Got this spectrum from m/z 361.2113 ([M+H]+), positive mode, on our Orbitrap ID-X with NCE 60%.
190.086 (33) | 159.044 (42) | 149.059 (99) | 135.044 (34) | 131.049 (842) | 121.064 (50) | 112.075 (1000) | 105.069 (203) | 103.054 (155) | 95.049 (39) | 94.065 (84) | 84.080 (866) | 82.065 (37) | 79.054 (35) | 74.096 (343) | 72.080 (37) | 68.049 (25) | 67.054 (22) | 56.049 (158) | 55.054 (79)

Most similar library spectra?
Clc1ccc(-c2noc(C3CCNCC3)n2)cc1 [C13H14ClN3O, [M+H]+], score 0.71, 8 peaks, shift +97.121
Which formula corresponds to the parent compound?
C20H28N2O4
Precursor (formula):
C20H29N2O4+
Assign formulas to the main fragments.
131.049 C9H7O+; 112.075 C6H10NO+; 105.069 C8H9+; 84.080 C5H10N+; 74.096 C4H12N+
What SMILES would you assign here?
CC(C)N(C)C(=O)C1CCN(C(=O)CCc2ccc(C(=O)O)cc2)CC1
